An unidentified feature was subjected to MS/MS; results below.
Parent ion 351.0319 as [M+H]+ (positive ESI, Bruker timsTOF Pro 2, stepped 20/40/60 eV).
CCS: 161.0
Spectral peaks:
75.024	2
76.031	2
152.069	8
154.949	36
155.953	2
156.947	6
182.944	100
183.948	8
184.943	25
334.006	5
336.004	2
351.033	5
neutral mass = 350.0242
formula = C13H14BrF3N2O
smiles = NC1CCC(C(F)(F)F)N(C(=O)c2ccccc2Br)C1
name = 1-(2-bromobenzoyl)-6-(trifluoromethyl)piperidin-3-amine
